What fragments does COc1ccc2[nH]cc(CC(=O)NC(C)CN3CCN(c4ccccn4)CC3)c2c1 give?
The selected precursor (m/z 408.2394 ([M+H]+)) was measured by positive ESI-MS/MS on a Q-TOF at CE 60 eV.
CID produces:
**above 30% of base peak** 160.076 [C10H10NO+]
**5-30%** 145.054,121.077 [C7H9N2+],147.093 [C9H11N2+],117.058 [C8H7N+]
**below 5%** 86.061 [C4H8NO+],147.069,78.034 [C5H4N+],188.071 [C11H10NO2+]
